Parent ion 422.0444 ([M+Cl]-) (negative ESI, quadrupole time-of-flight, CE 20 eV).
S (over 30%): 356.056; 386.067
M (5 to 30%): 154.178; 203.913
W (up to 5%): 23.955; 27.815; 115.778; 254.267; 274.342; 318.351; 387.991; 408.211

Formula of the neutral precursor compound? C17H16F3NO4S
Which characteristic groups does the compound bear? amide, alcohol, benzene ring, thiophene, trifluoromethyl
Annotated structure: FC(F)(F)Oc1ccccc1C(CO)NC(=O)c1cc2c(s1)CCOC2
Structure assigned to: N-{2-hydroxy-1-[2-(trifluoromethoxy)phenyl]ethyl}-4H,6H,7H-thieno[3,2-c]pyran-2-carboxamide
